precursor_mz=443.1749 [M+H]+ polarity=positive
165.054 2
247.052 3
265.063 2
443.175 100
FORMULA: C22H26N4O4S
CLASS: Azoles
SMILES: COc1ccc(-n2c(N(C)C)nc3cc(C(=O)N4CCC5(CC4)OCCO5)sc32)cc1
INSTRUMENT: Orbitrap ID-X
COLLISION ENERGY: NCE 20%
